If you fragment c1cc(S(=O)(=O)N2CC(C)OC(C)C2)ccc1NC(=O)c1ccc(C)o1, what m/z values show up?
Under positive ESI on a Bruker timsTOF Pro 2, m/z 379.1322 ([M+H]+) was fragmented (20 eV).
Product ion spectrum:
pk 98.097 14 C6H12N+
pk 109.029 4 C6H5O2+
pk 114.092 12 C6H12NO+
pk 200.071 17 C12H10NO2+
pk 216.066 7
pk 248.038 3 C12H10NO3S+
pk 264.033 100 C12H10NO4S+
pk 266.031 7
pk 379.133 34 C18H23N2O5S+
CCS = 195.7
